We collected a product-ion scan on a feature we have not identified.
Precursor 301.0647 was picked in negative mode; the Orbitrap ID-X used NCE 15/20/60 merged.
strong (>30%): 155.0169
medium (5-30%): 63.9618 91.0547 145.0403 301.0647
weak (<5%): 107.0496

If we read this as [M-H]-, the neutral should be 301.0647 + 1.0073 = 302.0720 Da.
Considering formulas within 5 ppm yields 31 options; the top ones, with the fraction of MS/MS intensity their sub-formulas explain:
C9H15N6O2PS +1.6 ppm, 100%
C15H14N2O3S -1.8 ppm, 100%
C13H8F2N6O -2.6 ppm, 85%
C7H16ClFN6O2S -2.7 ppm, 100%
C8H11FN8O2S +3.3 ppm, 100%
Coverage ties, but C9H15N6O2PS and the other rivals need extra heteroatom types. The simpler C15H14N2O3S is right (-1.8 ppm; RDBE 10).
Peak-by-peak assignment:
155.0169 C7H7O2S-, loss of C8H6N2O
145.0403 C8H5N2O-, loss of C7H8O2S
91.0547 C7H7-, loss of C8H6N2O3S
63.9618 O2S-, loss of C15H13N2O
Possible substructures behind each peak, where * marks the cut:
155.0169 *S(=O)(=O)c1ccc(C)cc1
145.0403 *N1C(=O)CNc2ccccc21
91.0547 *c1ccc(C)cc1
What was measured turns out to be Cc1ccc(S(=O)(=O)N2C(=O)CNc3ccccc32)cc1, i.e. C15H14N2O3S.
